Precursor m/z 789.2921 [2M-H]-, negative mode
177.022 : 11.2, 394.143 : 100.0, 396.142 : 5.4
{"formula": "C21H22ClN5O", "fragments": "394.143 C21H21ClN5O-; 177.022 C9H6ClN2-", "smiles": "O=C(NCC1CCN(c2ccncc2)CC1)c1cc(-c2ccccc2Cl)[nH]n1", "name": "5-(2-chlorophenyl)-N-{[1-(pyridin-4-yl)piperidin-4-yl]methyl}-1H-pyrazole-3-carboxamide", "instrument": "Bruker timsTOF Pro 2", "collision_energy": "60 eV", "ccs": "280.8"}
